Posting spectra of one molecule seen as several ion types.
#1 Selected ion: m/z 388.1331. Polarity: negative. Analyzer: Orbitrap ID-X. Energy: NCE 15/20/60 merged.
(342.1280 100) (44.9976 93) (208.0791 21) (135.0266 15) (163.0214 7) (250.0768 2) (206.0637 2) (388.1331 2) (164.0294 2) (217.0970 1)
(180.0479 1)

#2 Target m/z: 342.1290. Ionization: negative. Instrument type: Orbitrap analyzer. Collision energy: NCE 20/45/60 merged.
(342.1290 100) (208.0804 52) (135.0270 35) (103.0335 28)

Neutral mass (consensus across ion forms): 343.1349 from 388.1331 as [M+HCOO]-, 343.1363 from 342.1290 as [M-H]-
1. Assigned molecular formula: C18H21N3O2S
2. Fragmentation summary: from the [M+HCOO]- precursor, 342.1280 C18H20N3O2S-
3. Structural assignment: C1Cc2sc(C(=O)N(C)C)cc2CC1C(=O)NCc1ccncc1
4. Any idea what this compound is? N2,N2-DIMETHYL-N5-[(PYRIDIN-4-YL)METHYL]-4,5,6,7-TETRAHYDRO-1-BENZOTHIOPHENE-2,5-DICARBOXAMIDE
